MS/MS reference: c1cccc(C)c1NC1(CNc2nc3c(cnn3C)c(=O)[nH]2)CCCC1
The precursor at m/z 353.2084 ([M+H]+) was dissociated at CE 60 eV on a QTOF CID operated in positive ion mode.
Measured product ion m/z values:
77.039,4 <C6H5+>
79.055,13 <C6H7+>
81.071,13 <C6H9+>
124.052,16
148.062,2 <C6H6N5+>
149.047,100 <C6H5N4O+>
166.073,12 <C6H8N5O+>
178.073,5 <C7H8N5O+>
CCS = 182.7
